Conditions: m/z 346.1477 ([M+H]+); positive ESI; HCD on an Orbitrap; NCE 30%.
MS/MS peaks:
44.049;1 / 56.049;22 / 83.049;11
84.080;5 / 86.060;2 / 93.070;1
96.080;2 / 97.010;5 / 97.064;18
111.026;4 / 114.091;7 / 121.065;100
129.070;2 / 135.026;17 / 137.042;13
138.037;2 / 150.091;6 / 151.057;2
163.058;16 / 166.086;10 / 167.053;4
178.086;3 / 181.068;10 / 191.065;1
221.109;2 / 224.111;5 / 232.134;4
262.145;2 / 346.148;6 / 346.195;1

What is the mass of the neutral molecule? 345.1399. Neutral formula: C19H23NO3S. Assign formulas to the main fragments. 163.058 C10H11S+, 135.026 C8H7S+, 121.065 C8H9O+, 97.064 C6H9O+, 56.049 C3H6N+. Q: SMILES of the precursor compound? CC(Oc1ccccc1)C(=O)NCC1(c2cccs2)CCOCC1.
